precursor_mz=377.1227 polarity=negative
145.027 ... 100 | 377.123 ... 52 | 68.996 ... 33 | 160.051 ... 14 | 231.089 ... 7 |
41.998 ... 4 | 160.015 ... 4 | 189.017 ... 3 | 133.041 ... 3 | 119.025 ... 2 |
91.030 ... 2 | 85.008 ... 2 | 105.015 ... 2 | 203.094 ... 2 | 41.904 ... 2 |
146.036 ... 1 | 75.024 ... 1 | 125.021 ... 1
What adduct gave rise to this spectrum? [M-H]-. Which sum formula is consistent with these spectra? C18H17F3N4O2. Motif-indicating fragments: 41.998 = cyanate. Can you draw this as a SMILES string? CCN1CCN(c2ccc(NC(=O)c3ccc(C(F)(F)F)cc3)cn2)C1=O. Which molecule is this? N-[6-(3-ethyl-2-oxoimidazolidin-1-yl)pyridin-3-yl]-4-(trifluoromethyl)benzamide. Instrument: Orbitrap ID-X, MSn scans merged into one pseudo-MS2. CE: merged NCE 20/40/60.
